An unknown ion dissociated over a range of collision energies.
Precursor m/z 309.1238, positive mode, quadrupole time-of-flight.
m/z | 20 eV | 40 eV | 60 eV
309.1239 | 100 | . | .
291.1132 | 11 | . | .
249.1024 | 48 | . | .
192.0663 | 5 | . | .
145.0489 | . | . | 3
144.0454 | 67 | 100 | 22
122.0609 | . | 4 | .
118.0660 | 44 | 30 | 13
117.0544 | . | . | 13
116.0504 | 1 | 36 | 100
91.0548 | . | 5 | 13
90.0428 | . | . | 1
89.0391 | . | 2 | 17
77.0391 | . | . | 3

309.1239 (C18H17N2O3+) rules the low-energy spectrum, and 116.0504 (C8H6N+) rules the high-energy one.
Which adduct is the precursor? [M+H]+
Key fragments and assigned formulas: 291.1132 C18H15N2O2+, 249.1024 C16H13N2O+, 144.0454 C9H6NO+, 118.0660 C8H8N+, 116.0504 C8H6N+, 91.0548 C7H7+, 89.0391 C7H5+
State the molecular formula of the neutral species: C18H16N2O3
Which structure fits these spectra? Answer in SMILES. O=C(O)CCc1ccc(NC(=O)c2ccc3cc[nH]c3c2)cc1
